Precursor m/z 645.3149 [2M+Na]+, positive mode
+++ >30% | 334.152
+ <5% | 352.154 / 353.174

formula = C18H21N3O2
instrument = Bruker timsTOF Pro 2
collision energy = 20 eV
ccs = 270.0
